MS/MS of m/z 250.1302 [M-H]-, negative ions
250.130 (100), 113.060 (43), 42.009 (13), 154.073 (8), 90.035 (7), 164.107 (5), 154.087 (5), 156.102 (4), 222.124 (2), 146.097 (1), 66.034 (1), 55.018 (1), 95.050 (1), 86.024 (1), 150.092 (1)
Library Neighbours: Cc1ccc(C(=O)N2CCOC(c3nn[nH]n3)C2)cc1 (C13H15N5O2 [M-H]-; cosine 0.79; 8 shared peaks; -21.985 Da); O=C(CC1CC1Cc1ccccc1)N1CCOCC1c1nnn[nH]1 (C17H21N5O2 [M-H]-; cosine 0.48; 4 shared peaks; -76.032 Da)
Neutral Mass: 251.1382
Candidate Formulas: C6H18ClN9 (+0.4 ppm), C11H25NOS2 (-1.1 ppm), C11H17N5O2 (-3.0 ppm); 4 CHNOPSFCl formulas within 5 ppm
Formula: C11H17N5O2
Precursor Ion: C11H16N5O2-
Rdbe: 6
Groups: amide; morpholine
Smiles: C1(c2nn[nH]n2)CN(C(=O)C2CC2(C)C)CCO1
Instrument: Orbitrap ID-X, MSn scans merged into one pseudo-MS2
Collision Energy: NCE 20/30/40/60 merged
